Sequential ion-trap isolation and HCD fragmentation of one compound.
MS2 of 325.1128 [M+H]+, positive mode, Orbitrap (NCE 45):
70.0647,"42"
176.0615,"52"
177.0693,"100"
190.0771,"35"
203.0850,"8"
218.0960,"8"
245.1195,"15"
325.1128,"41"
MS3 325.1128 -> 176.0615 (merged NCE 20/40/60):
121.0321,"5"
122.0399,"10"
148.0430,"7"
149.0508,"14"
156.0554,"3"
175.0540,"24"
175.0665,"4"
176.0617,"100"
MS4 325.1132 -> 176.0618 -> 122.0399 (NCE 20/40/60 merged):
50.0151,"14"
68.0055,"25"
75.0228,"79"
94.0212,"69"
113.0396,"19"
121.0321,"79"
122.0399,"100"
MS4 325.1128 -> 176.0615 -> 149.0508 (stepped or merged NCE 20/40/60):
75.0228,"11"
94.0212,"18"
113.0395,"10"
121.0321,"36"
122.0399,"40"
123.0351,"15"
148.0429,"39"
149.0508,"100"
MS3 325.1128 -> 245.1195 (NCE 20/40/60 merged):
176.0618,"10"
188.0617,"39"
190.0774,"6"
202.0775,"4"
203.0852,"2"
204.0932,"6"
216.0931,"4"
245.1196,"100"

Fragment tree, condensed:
C14H18FN4O2S+ -(C5H11NO2S)-> C9H7FN3+ -(C2H2N2)-> C7H5FN+
C14H18FN4O2S+ -(C5H11NO2S)-> C9H7FN3+ -(CHN)-> C8H6FN2+
C14H18FN4O2S+ -(CH4O2S)-> C13H14FN4+
{"formula": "C14H17FN4O2S", "smiles": "C1(N(C)S(C)(=O)=O)CCN(c2ncnc3ccc(F)cc23)C1"}
